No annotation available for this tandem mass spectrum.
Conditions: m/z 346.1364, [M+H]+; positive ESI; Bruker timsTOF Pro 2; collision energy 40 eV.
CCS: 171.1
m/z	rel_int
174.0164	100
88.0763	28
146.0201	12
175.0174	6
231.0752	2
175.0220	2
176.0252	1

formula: C15H18F3N3O3
smiles: CCC(NC(=O)c1cccnc1C(F)(F)F)C(=O)N1CCOCC1
